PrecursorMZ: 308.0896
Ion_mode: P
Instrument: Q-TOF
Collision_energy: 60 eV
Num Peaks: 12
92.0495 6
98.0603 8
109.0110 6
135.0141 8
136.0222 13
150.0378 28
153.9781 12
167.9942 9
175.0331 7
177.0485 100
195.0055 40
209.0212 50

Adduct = [M+H]+
Formula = C14H17N3OS2
Smiles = Cc1nc(SC2CCN(C)C2=O)c2c(C)c(C)sc2n1
